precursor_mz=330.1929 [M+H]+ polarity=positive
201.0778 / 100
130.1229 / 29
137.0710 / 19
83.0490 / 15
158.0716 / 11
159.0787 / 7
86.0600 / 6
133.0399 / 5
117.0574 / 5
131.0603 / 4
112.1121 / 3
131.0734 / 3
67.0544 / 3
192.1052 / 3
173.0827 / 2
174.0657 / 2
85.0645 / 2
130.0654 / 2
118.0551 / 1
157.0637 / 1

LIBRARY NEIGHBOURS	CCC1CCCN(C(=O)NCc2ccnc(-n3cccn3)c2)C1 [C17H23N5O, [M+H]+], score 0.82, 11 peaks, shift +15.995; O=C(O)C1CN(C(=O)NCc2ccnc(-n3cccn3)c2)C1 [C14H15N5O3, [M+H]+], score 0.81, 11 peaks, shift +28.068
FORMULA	C17H23N5O2
FRAGMENTS	201.0778 C10H9N4O+; 158.0716 C9H8N3+; 137.0710 C7H9N2O+; 130.1229 C7H16NO+; 83.0490 C5H7O+
SMILES	CCN(CC1CCOC1)C(=O)NCc1ccnc(-n2cccn2)c1
INSTRUMENT	Bruker timsTOF Pro 2
COLLISION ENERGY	40 eV
CCS	175.1
